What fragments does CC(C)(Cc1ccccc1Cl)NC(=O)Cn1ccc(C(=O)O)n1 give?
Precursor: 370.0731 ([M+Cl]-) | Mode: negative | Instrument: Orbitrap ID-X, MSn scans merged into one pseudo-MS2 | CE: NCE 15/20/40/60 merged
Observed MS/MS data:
S, > 30 %:
124.052 [C5H6N3O-] 334.096 [C16H17ClN3O3-]
M, 5–30 %:
125.016 [C7H6Cl-] 164.083 [C8H10N3O-] 290.106 [C15H17ClN3O-] 370.074
W, ≤ 5 %:
41.998 [CNO-] 67.030 [C3H3N2-] 81.046 [C4H5N2-] 107.025 [C5H3N2O-] 123.056
